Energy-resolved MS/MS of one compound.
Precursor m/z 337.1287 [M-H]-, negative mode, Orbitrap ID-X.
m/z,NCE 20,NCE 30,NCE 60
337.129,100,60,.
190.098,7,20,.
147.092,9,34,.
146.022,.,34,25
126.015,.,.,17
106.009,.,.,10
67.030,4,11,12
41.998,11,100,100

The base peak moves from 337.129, C16H16F3N4O-, at the lowest energy to 41.998, CNO-, at the highest.
Determine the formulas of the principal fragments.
190.098 C10H12N3O-, 147.092 C9H11N2-, 146.022 C6H3F3N-, 126.015 C6H2F2N-, 106.009 C6HFN-, 67.030 C3H3N2-, 41.998 CNO-
So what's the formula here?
C16H17F3N4O
Top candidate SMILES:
O=C(c1ncccc1C(F)(F)F)N1CCC(Cc2ncc[nH]2)CC1
Putative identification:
2-{4-[(1H-imidazol-2-yl)methyl]piperidine-1-carbonyl}-3-(trifluoromethyl)pyridine
